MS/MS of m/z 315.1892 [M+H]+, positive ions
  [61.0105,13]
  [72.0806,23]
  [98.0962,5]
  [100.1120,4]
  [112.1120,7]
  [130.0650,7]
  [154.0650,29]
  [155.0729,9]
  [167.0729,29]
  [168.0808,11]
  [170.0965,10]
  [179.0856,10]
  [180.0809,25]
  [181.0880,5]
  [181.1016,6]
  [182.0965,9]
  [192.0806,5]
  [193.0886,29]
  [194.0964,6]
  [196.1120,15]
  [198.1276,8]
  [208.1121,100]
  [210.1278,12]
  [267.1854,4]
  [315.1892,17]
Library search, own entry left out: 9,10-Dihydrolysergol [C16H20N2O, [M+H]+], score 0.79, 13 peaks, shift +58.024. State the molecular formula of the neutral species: C19H26N2S. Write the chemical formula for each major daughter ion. 208.1121 C15H14N+, 193.0886 C14H11N+, 180.0809 C13H10N+, 167.0729 C12H9N+, 154.0650 C11H8N+. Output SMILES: CCCN1CC(CSC)CC2c3cccc4[nH]cc(c34)CC21. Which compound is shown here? pergolide. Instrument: Orbitrap ID-X. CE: NCE 45.
